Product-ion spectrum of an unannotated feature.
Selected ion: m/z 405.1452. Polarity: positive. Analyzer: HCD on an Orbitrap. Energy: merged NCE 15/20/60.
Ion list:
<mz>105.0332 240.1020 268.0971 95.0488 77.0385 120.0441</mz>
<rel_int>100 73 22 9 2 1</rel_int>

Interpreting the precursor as [M+H]+ gives M = 405.1452 - 1.0073, i.e. 404.1379 Da.
81 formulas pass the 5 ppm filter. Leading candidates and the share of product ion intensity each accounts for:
C16H20N8O3S 0.0 ppm, 100%
C20H21FN2O6 -1.1 ppm, 100%
C23H20N2O5 +1.7 ppm, 100%
Tie-break: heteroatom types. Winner C23H20N2O5 (+1.7 ppm, RDBE 15); runner-up C16H20N8O3S needs more element kinds.
Which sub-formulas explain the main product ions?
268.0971 C16H14NO3+, loss of C7H7NO2
240.1020 C15H14NO2+, loss of C8H7NO3
105.0332 C7H5O+, loss of C16H16N2O4; benzoyl
95.0488 C6H7O+, loss of C17H14N2O4
For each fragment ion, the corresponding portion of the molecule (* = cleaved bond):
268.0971 *C(=O)C(Cc1ccc(O)cc1)NC(=O)c1ccccc1
240.1020 *C(Cc1ccc(O)cc1)NC(=O)c1ccccc1
105.0332 *C(=O)c1ccccc1
95.0488 *c1ccc(O)cc1
Hit: bentiromide, C23H20N2O5, C(c1ccc(O)cc1)C(NC(=O)c1ccccc1)C(=O)Nc1ccc(C(=O)O)cc1
Configuration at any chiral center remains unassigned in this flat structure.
